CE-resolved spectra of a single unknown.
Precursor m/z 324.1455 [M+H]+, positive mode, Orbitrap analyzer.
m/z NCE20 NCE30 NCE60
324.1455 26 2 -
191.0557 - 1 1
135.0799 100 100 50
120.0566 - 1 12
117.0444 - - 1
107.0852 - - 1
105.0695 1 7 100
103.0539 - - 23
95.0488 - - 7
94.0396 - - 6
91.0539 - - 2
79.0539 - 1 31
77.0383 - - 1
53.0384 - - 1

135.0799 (C9H11O+) is most intense at low collision energy but is overtaken by 105.0695 (C8H9+) at high collision energy.
Molecular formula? C17H17N5O2
Structure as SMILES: COc1ccccc1CCNC(=O)c1ccc(-n2cccn2)nn1
